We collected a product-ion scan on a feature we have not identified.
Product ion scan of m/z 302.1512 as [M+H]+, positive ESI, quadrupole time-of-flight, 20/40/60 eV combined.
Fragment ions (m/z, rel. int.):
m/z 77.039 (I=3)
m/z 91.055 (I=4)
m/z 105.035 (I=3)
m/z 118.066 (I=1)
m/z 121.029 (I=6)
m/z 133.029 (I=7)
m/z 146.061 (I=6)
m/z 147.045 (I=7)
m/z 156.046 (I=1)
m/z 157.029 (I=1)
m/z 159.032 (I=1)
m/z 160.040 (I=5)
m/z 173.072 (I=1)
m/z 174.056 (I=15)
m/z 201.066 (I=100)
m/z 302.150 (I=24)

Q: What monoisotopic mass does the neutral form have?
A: 301.1426
Q: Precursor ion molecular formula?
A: C16H20N3O3+
Q: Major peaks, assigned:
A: 201.066 C11H9N2O2+; 174.056 C10H8NO2+; 147.045 C9H7O2+; 146.061 C9H8NO+; 133.029 C8H5O2+
Q: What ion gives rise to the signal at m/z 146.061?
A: C9H8NO+
Q: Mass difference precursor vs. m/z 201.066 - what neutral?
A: C5H11NO
Q: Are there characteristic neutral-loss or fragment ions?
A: 105.035 = benzoyl, 77.039 = phenyl
Q: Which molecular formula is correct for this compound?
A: C16H19N3O3
Q: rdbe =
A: 9
Q: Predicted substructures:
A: amide, benzene ring, pyrazole
Q: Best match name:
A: 2-[(1-methyl-1H-pyrazol-4-yl)oxy]-N-(oxan-3-yl)benzamide
Q: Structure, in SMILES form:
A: Cn1cc(Oc2ccccc2C(=O)NC2CCCOC2)cn1
